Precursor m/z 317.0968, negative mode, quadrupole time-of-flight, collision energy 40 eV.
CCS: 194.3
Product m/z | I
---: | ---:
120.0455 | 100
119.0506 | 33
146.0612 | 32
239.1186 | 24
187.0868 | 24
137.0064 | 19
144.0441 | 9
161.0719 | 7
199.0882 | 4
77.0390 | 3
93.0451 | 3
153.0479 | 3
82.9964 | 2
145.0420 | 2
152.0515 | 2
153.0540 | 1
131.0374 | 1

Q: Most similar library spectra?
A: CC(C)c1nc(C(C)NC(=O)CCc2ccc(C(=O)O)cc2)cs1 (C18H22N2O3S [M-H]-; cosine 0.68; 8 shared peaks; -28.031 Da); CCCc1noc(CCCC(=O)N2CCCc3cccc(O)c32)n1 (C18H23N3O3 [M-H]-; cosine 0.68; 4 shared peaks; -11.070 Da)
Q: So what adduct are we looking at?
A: [M-H]-
Q: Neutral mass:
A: 318.1038
Q: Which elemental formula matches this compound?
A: C16H18N2O3S
Q: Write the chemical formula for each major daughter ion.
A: 146.0612 C9H8NO-, 144.0441 C9H6NO-, 120.0455 C7H6NO-
Q: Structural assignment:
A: CC(C)c1nc(C(C)NC(=O)c2ccc(C(=O)O)cc2)cs1
